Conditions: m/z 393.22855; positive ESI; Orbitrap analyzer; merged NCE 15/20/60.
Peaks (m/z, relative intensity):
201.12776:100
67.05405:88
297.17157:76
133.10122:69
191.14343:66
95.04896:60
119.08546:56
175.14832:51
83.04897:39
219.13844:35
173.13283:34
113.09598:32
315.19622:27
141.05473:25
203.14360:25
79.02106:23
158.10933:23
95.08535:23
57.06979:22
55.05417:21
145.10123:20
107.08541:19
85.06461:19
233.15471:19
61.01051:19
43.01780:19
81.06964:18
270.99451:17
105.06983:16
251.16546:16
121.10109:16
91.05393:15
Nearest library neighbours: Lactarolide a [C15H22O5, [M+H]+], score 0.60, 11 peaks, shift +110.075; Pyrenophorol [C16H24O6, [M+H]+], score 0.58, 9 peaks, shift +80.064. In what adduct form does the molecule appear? [M+H-H2O]+. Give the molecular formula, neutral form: C22H34O7. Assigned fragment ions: 219.13844 C14H19O2+, 201.12776 C14H17O+, 191.14343 C13H19O+, 133.10122 C10H13+, 119.08546 C9H11+, 95.04896 C6H7O+, 83.04897 C5H7O+, 67.05405 C5H7+. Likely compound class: Lipids and lipid-like molecules > Prenol lipids > Triterpenoids. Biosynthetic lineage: Terpenoids > Diterpenoids. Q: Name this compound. forskolin. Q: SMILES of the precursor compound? C=CC1(C)CC(=O)C2(O)C(C)(O1)C(OC(C)=O)C(O)C1C(C)(C)CCC(O)C12C.
